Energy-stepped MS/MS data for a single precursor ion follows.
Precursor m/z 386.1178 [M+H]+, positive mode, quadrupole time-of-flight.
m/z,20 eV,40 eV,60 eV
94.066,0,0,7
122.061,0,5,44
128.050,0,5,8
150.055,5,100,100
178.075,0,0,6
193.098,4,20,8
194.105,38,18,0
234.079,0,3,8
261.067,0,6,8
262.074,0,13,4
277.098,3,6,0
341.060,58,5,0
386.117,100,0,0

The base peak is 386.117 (C19H20N3O4S+) when the collision energy is low and 150.055 (C8H8NO2+) when it is high.
FRAGMENTS	341.060 C17H13N2O4S+; 194.105 C10H14N2O2+; 193.098 C10H13N2O2+; 150.055 C8H8NO2+; 122.061 C7H8NO+
FORMULA	C19H19N3O4S
SMILES	COc1ccc(C(=O)N(C)C)cc1NS(=O)(=O)c1cccc2cccnc12
